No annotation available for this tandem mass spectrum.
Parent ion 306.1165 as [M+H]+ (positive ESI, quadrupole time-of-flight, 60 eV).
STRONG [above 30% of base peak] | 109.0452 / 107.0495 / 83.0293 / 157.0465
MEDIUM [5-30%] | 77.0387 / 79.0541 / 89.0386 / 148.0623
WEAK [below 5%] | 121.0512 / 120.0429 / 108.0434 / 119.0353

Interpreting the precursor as [M+H]+ gives M = 306.1165 - 1.0073, i.e. 305.1092 Da.
formula_candidates=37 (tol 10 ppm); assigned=C14H13F2N5O; error=+1.3 ppm; rdbe=10
Assign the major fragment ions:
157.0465 C8H7F2O+, loss of C6H7N5
148.0623 C6H6N5+, loss of C8H8F2O
109.0452 C7H6F+, loss of C7H8FN5O
107.0495 C7H7O+, loss of C7H7F2N5
89.0386 C7H5+, loss of C7H9F2N5O
79.0541 C6H7+, loss of C8H7F2N5O
77.0387 C6H5+, loss of C8H9F2N5O; phenyl
Fragment-to-structure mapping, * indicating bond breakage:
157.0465 *Cc1cccc(OC(F)F)c1
148.0623 *N(C)c1ncnc2[nH]ncc12
107.0495 *Cc1cccc(O*)c1
89.0386 *Cc1cccc(*)c1
Spectrum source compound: CN(Cc1cccc(OC(F)F)c1)c1ncnc2[nH]ncc12, C14H13F2N5O.
